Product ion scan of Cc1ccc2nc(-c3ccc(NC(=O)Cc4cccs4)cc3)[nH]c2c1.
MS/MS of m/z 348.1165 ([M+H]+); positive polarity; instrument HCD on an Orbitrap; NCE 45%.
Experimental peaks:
strong (>30%): 250.0971 [C15H12N3O+]
medium (5-30%): 348.1162 [C20H18N3OS+] 223.1104 [C14H13N3+] 225.1022 224.1181 [C14H14N3+]
weak (<5%): 99.0262 [C5H7S+]
